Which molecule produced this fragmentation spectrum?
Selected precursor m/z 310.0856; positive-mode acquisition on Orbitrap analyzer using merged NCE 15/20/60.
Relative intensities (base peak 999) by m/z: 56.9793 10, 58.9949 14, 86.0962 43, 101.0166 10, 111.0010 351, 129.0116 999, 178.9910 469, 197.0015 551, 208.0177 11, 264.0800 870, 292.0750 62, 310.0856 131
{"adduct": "[M+H]+", "formula": "C13H15N3O4S", "smiles": "CC(C)CC(NC(=O)c1cnc2sccn2c1=O)C(=O)O"}
